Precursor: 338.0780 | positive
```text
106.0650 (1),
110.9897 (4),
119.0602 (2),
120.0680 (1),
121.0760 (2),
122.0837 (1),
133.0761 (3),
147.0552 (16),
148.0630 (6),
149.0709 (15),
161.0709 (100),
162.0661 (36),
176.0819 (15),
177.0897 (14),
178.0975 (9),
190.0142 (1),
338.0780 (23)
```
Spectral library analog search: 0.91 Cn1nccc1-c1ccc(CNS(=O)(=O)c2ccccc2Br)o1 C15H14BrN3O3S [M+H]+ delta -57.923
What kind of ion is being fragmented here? [M+H]+
Uncharged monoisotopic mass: 337.0708
State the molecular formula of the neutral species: C12H14F3N3O3S
Substructure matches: sulfonamide; furan; pyrazole; trifluoromethyl
SMILES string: o1c(CNS(=O)(=O)CCC(F)(F)F)ccc1-c1ccnn1C
MS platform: Orbitrap ID-X
Energy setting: 45% (normalized)
